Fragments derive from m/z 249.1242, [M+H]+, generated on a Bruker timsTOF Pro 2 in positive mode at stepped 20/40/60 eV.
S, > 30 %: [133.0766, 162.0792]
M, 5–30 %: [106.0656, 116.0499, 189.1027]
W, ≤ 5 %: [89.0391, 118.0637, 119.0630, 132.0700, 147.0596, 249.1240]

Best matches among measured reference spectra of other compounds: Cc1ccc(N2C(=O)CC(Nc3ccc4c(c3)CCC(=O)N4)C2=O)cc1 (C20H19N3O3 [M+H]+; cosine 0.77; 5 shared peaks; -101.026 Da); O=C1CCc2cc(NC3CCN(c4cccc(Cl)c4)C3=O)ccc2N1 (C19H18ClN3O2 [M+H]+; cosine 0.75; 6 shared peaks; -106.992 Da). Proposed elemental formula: C13H16N2O3. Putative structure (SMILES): COC(=O)C(C)Nc1ccc2c(c1)CC(=O)N2C.
